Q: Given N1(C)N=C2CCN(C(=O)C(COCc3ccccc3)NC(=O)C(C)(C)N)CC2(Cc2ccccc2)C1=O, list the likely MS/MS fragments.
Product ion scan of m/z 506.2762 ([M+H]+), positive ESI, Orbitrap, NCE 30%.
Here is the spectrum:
large:
244.1446
medium:
58.0648 91.0539 235.1443 263.1391
small:
127.0862 148.1118 190.1225
